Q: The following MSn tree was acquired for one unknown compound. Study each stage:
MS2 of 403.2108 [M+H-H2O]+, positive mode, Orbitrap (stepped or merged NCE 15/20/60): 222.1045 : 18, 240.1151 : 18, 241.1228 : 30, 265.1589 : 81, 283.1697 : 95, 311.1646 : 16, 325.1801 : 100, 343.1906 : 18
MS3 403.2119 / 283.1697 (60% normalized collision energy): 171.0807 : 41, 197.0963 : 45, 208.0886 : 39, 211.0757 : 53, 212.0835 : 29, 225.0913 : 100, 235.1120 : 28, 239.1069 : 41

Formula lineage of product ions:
C23H31O6+, minus C4H8O4 gives C19H23O2+
FORMULA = C23H32O7
CLASS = Prenol lipids / Diterpenoids
SMILES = COC(=O)C1(C)CCC(O)C2(C)c3c(O)cc(C(C)C)cc3C(O)C(OC(C)=O)C12
